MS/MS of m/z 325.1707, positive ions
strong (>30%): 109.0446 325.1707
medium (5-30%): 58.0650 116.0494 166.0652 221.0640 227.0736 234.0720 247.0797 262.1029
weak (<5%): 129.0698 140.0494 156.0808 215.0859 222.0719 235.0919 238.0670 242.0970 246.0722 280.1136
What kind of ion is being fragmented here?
[M+H]+
Monoisotopic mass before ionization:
324.1638
Formulas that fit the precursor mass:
C20H21FN2O (-1.1 ppm), C16H30Cl2O2 (+3.5 ppm), C15H24N4O2S (+4.4 ppm); 17 CHNOPSFCl formulas within 5 ppm
Suggest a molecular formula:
C20H21FN2O
Precursor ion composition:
C20H22FN2O+
What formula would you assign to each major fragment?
262.1029 C18H13FN+; 234.0720 C16H9FN+; 116.0494 C8H6N+; 109.0446 C7H6F+; 58.0650 C3H8N+
How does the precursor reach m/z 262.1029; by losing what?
C2H9NO
Can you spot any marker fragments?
109.0446 = fluorobenzyl, 58.0650 = dimethyliminium
Compound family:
Benzene and substituted derivatives / Phenylbutylamines
Structure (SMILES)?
CN(C)CCCC1(c2ccc(F)cc2)OCc2cc(C#N)ccc21
Identified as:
Escitalopram
Instrument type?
Orbitrap ID-X
Energy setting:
NCE 20/45/60 merged
